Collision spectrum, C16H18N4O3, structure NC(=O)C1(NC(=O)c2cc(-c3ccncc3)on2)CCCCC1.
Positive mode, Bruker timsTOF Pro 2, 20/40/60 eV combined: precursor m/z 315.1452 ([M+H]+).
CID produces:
#Ion m/z | norm. int. | ion
79.0434 | 9 | C5H5N+
92.0508 | 4 | C6H6N+
119.0614 | 16 | C7H7N2+
147.0563 | 100 | C8H7N2O+
270.1245 | 3 | C15H16N3O2+
315.1458 | 45 | C16H19N4O3+
